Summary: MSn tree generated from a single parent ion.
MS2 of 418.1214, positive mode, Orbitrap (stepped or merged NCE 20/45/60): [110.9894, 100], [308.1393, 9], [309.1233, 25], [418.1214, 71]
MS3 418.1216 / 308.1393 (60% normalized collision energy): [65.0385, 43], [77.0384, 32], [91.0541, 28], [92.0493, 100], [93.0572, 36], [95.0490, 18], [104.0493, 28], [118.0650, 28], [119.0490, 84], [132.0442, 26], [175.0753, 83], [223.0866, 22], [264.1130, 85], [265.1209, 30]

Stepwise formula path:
C23H20N3O3S+, minus C5H2OS gives C18H18N3O2+
1. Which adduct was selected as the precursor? [M+H]+
2. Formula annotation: C23H19N3O3S
3. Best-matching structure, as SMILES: c1cc(-c2c(NC(=O)c3cccs3)n(-c3ccccc3)nc(C)c2=O)ccc1OC
